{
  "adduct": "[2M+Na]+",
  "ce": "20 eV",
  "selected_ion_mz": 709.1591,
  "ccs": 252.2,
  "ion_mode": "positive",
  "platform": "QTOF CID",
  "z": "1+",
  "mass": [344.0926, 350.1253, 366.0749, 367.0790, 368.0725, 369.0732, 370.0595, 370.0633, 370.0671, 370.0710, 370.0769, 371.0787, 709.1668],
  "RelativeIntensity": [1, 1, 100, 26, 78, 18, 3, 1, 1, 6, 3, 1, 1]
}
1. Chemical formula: C15H19Cl2N3O2
2. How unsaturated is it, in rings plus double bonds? 7
